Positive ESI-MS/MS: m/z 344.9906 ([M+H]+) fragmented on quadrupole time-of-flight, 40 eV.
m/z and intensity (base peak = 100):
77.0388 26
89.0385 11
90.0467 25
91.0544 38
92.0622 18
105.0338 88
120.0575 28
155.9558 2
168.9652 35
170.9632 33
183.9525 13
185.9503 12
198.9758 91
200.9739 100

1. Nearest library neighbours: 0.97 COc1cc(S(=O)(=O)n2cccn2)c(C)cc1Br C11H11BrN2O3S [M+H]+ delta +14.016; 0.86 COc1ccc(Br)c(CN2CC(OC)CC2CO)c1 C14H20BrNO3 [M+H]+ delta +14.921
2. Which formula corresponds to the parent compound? C12H13BrN2O3S
3. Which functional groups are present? methoxy, benzene ring, pyrazole, aryl bromide
4. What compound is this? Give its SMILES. COc1cc(S(=O)(=O)n2ccc(C)n2)c(C)cc1Br
